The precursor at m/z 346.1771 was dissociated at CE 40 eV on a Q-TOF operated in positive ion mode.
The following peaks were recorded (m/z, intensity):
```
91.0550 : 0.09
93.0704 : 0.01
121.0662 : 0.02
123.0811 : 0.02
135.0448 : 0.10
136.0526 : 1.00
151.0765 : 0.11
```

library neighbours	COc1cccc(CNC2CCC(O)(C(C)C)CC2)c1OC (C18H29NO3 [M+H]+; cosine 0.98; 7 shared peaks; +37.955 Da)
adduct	[M+H]+
formula	C18H23N3O4
fragments	151.0765 C9H11O2+, 135.0448 C8H7O2+, 91.0550 C7H7+
rdbe	9
smiles	COc1cccc(Cn2nccc2NC(=O)C2CCOCC2)c1OC
name	N-{1-[(2,3-dimethoxyphenyl)methyl]-1H-pyrazol-5-yl}oxane-4-carboxamide
